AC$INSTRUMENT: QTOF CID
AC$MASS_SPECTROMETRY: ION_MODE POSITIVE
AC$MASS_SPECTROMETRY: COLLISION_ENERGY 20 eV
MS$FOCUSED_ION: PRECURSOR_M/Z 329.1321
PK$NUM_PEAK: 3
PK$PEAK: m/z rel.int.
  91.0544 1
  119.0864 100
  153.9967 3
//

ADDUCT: [M+H]+
FORMULA: C18H20N2O2S
FRAGMENTS: 119.0864 C9H11+
SMILES: Cc1ccc(CN(C(=O)c2ccc(C(N)=O)s2)C2CC2)cc1C
